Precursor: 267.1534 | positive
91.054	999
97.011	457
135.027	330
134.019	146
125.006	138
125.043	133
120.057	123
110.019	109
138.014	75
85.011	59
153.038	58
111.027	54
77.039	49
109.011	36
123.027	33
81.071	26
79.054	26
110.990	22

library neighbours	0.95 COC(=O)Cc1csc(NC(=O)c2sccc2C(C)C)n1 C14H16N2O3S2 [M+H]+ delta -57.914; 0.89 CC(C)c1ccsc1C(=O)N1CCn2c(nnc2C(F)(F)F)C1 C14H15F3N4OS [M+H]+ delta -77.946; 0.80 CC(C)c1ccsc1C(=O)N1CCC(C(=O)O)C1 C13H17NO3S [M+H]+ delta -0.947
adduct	[M+H]+
neutral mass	266.1453
candidate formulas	C14H22N2OS (+3.2 ppm), C10H22N2O6 (-6.2 ppm), C11H20F2N2O3 (+7.2 ppm), C16H23ClO (+8.9 ppm); 15 CHNOPSFCl formulas within 10 ppm
formula	C14H22N2OS
fragments	138.014 C7H6OS+; 135.027 C8H7S+; 134.019 C8H6S+; 125.043 C7H9S+; 110.019 C6H6S+
groups	amide, secondary amine, pyrrolidine, thiophene
smiles	CNCC1CCN(C(=O)c2sccc2C(C)C)C1
instrument	Bruker timsTOF Pro 2
collision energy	60 eV
ccs	162.7
